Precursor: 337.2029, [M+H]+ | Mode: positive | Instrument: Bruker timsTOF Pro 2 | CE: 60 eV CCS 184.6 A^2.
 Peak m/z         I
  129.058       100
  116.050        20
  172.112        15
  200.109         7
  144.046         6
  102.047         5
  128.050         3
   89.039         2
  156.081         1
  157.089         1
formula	C20H24N4O
rdbe	11
groups	amide; benzene ring; indole; pyrrolidine; pyrazole
smiles	CC(C)Cn1ccc2c(C(=O)N3CCCC3c3ccn[nH]3)cccc21
